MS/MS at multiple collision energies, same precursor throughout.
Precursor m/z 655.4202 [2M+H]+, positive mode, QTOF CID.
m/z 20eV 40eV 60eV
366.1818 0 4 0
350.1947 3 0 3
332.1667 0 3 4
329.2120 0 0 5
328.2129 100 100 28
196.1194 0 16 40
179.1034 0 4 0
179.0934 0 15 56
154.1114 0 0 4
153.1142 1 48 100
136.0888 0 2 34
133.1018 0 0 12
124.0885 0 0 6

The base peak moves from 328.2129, C18H26N5O+, at the lowest energy to 153.1142, C7H13N4+, at the highest.
- Label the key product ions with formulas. 328.2129 C18H26N5O+, 196.1194 C8H14N5O+, 179.0934 C8H11N4O+, 153.1142 C7H13N4+, 136.0888 C7H10N3+, 133.1018 C10H13+
- Candidate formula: C18H25N5O
- Inferred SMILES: Cc1cc(C)cc(C(C)NC(=O)NCc2nnc3n2CCCC3)c1
